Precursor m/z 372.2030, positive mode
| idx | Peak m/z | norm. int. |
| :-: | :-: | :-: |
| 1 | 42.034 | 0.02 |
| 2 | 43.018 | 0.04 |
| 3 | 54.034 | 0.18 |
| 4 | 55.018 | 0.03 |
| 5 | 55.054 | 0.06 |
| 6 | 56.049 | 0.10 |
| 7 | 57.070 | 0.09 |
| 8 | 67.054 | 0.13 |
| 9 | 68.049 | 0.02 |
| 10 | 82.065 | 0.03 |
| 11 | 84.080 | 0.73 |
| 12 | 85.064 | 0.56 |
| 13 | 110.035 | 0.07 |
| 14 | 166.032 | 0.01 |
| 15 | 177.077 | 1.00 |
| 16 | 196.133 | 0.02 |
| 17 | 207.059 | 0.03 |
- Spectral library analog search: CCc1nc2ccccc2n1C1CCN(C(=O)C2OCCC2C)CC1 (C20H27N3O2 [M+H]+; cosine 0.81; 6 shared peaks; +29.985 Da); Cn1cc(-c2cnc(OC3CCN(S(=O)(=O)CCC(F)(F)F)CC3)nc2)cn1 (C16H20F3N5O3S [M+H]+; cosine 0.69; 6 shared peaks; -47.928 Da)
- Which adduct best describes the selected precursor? [M+H]+
- So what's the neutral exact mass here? 371.1957
- Identify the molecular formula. C19H25N5O3
- Give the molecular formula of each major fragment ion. 177.077 C8H9N4O+; 85.064 C5H9O+; 84.080 C5H10N+; 67.054 C5H7+; 54.034 C3H4N+
- Do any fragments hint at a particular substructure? 57.070 = butyl cation
- Which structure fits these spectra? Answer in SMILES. O=C(C1CCCCO1)N1CCC(COc2ccc3nnc(C4CC4)n3n2)C1
- Which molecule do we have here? 3-[({3-cyclopropyl-[1,2,4]triazolo[4,3-b]pyridazin-6-yl}oxy)methyl]-1-(oxane-2-carbonyl)pyrrolidine
- Instrument: Orbitrap ID-X
- Collision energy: 60% (normalized)
